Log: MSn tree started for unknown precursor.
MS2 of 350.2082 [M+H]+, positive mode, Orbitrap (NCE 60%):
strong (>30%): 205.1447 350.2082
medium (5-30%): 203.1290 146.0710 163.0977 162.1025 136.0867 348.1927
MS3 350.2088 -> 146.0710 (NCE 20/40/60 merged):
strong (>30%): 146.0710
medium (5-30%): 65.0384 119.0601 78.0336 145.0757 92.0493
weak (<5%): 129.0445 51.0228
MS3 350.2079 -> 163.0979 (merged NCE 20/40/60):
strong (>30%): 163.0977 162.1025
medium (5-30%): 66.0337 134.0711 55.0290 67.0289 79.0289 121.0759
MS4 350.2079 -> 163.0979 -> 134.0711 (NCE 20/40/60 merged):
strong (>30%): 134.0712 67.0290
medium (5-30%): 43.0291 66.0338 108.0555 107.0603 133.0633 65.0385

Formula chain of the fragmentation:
C19H24N7+ -(C11H16N4)-> C8H8N3+
C19H24N7+ -(C11H13N3)-> C8H11N4+ -(CH3N)-> C7H8N3+
1. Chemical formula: C19H23N7
2. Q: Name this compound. 3-{4-[6-methyl-2-(pyrrolidin-1-yl)pyrimidin-4-yl]piperazin-1-yl}pyridine-4-carbonitrile
3. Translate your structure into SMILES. Cc1cc(N2CCN(c3cnccc3C#N)CC2)nc(N2CCCC2)n1
